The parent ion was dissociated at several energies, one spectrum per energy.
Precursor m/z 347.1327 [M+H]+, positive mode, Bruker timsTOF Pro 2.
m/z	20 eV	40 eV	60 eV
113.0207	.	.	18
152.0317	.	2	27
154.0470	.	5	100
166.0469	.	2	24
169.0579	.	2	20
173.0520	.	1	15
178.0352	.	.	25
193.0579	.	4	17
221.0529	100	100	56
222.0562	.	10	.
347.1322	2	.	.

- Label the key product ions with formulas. 221.0529 C11H7F2N2O+; 193.0579 C10H7F2N2+; 178.0352 C9H4F2N2+; 113.0207 C6H3F2+
- Write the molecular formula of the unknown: C17H16F2N4O2
- Can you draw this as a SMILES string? Cc1cc(CN(C)C(=O)c2cnn(-c3ccc(F)cc3F)c2C)no1
